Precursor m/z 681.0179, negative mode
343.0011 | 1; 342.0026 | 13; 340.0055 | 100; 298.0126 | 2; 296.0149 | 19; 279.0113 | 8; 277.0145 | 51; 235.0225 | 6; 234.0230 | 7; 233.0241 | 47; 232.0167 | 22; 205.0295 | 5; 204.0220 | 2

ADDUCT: [2M-H]-
FORMULA: C14H12ClNO5S
FRAGMENTS: 340.0055 C14H11ClNO5S-; 296.0149 C13H11ClNO3S-; 232.0167 C12H7ClNO2-
SMILES: CS(=O)Cc1cc(NC(=O)c2cc(C(=O)O)co2)ccc1Cl
INSTRUMENT: Bruker timsTOF Pro 2
COLLISION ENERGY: stepped 20/40/60 eV
CCS: 267.3
